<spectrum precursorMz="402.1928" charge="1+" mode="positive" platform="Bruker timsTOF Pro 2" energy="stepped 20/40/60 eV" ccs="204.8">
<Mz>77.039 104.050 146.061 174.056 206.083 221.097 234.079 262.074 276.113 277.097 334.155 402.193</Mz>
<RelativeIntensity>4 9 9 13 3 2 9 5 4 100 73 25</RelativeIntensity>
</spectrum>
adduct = [M+H]+
formula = C23H23N5O2
diagnostic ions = 77.039 = phenyl
smiles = COc1ccc(-c2nn(-c3ccccc3)cc2C(=O)NCCCn2ccnc2)cc1
